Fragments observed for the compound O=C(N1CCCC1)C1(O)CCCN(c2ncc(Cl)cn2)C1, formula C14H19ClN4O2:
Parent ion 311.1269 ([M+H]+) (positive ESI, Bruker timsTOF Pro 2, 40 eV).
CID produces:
idx,Peak m/z,Height (%)
1,222.0436,29
2,212.0593,100
3,194.0490,27
4,184.0279,9
5,182.0491,4
6,168.0336,2
7,156.0330,10
8,142.0173,74
9,115.0065,2
10,98.0606,37
11,72.0818,19
CCS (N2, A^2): 168.2
